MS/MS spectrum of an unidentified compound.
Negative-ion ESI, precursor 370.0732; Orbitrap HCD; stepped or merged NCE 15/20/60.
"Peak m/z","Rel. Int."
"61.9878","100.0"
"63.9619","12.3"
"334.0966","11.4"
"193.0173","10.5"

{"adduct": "[M+Cl]-", "formula": "C16H18ClN3O3", "smiles": "o1nc(NC(=O)NC2CCC(O)CC2)cc1-c1cccc(Cl)c1"}
